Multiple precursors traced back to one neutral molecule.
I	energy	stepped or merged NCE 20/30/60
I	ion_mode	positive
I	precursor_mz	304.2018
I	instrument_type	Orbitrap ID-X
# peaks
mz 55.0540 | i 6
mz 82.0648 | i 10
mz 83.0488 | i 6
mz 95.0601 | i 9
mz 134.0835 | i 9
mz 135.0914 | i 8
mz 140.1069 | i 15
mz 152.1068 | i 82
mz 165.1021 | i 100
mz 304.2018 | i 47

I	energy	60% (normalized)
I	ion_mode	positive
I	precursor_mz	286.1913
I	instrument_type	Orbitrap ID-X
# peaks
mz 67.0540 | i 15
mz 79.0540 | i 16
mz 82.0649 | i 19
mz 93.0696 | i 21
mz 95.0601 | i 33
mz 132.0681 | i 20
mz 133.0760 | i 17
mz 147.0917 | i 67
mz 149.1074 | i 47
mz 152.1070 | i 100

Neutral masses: 303.1945 from 304.2018 as [M+H]+, 303.1946 from 286.1913 as [M+H-H2O]+.
formula	C17H25N3O2
fragments	from the [M+H-H2O]+ precursor, 152.1070 C9H14NO+, 149.1074 C9H13N2+, 147.0917 C9H11N2+, 95.0601 C5H7N2+, 93.0696 C7H9+
smiles	Cn1nccc1C1OCCC1CN1CC2CC3CC2C1C3O
